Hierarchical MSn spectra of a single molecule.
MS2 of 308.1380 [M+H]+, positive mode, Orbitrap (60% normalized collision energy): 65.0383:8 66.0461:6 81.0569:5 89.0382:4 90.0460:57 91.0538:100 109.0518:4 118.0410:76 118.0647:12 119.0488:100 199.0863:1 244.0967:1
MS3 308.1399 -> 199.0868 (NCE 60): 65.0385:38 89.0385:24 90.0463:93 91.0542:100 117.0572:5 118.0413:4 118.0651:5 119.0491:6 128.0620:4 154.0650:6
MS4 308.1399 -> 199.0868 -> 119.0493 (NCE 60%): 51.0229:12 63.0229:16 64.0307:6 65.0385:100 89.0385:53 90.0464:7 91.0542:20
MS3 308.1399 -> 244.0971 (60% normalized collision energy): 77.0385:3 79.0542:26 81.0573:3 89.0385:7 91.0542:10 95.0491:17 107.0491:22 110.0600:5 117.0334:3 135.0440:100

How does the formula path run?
C18H18N3O2+ -(C6H7NO)-> C12H11N2O+ -(C4H4N2)-> C8H7O+
1. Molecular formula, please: C18H17N3O2
2. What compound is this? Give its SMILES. Cc1ccc(OCc2cccc(C(=O)N3CC(C#N)C3)c2)cn1
